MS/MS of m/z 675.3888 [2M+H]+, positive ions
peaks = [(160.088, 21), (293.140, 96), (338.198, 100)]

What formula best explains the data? C19H23N5O
Proposed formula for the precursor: C38H47N10O2+
Fragment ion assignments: 338.198 C19H24N5O+; 293.140 C17H17N4O+; 160.088 C9H10N3+
What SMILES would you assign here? c1(C)cc(C)n2cc(CNc3ccc(C(=O)N(C)C)c(C)c3)nc2n1
Which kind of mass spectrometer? Bruker timsTOF Pro 2
Collision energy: 40 eV
Collision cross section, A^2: 253.5
